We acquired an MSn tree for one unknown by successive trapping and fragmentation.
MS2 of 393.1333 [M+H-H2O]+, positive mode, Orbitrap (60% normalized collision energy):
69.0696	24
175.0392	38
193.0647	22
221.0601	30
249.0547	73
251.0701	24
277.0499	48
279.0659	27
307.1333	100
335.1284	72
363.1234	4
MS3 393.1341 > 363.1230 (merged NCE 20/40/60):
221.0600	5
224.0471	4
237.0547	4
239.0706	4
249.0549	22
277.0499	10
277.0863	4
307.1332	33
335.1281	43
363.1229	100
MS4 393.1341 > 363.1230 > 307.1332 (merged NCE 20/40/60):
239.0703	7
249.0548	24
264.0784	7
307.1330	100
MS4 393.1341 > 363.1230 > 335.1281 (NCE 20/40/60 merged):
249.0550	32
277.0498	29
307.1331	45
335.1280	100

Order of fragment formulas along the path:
C23H21O6+ -(CH2O)-> C22H19O5+ -(C2O2)-> C20H19O3+
C23H21O6+ -(CH2O)-> C22H19O5+ -(CO)-> C21H19O4+
Formula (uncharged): C23H22O7
Assign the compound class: Phenylpropanoids and polyketides > Isoflavonoids > Rotenoids
Natural-product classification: Shikimates and Phenylpropanoids > Isoflavonoids > Rotenoids
Title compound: Usararotenoid C
Report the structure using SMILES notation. COc1ccc2c(c1CC=C(C)C)OC1COc3cc4c(cc3C1(O)C2=O)OCO4
Organisms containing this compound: Millettia usaramensis
